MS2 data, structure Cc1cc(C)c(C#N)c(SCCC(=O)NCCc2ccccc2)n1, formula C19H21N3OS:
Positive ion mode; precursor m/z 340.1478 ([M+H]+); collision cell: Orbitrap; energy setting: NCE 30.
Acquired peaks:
#MZ|intensity|assignment
105.0695|28|C8H9+
122.0960|27|C8H12N+
165.0478|100|C8H9N2S+
176.1068|72|C11H14NO+
